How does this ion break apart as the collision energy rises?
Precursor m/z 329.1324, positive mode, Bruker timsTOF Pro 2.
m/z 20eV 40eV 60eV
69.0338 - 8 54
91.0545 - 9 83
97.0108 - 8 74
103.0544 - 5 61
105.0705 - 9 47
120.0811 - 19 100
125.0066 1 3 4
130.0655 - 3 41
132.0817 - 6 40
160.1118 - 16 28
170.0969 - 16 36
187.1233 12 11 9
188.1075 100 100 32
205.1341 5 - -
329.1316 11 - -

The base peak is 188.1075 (C12H14NO+) when the collision energy is low and 120.0811 (C8H10N+) when it is high.
In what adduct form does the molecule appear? [M+H]+. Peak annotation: 188.1075 C12H14NO+; 187.1233 C12H15N2+; 170.0969 C12H12N+; 160.1118 C11H14N+; 132.0817 C9H10N+; 130.0655 C9H8N+; 120.0811 C8H10N+; 105.0705 C8H9+. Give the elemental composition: C18H20N2O2S. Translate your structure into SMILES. O=C(Cc1cccs1)NC(CN1CCCC1=O)c1ccccc1.
